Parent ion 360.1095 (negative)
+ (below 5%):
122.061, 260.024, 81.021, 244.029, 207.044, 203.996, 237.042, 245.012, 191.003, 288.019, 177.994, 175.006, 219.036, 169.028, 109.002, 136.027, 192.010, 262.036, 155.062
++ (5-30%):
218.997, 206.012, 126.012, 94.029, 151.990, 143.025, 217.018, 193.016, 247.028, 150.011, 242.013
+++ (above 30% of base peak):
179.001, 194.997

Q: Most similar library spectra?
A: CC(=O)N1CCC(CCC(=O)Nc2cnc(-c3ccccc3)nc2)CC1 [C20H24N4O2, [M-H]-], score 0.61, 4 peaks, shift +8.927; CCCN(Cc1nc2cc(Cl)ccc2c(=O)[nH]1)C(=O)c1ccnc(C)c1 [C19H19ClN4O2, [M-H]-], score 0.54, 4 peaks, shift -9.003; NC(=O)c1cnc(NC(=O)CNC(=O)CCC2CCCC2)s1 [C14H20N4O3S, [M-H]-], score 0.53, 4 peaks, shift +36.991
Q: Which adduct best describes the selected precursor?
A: [M-H]-
Q: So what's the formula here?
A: C18H20ClN3O3
Q: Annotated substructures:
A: amide, benzene ring, aryl chloride
Q: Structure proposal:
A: O=C(Nc1cc(Cl)ccc1C(=O)NC(C)C)c1coc(C2CCC2)n1
Q: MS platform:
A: Bruker timsTOF Pro 2
Q: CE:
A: 60 eV
Q: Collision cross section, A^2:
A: 198.5
